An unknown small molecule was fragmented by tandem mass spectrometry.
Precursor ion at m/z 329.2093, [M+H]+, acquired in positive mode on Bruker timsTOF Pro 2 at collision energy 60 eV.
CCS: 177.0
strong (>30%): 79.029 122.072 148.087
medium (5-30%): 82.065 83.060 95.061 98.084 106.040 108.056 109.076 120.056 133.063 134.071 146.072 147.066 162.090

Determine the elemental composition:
C17H24N6O
Give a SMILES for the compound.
Cn1nccc1C1OCCC1CN1CCN(c2cnccn2)CC1
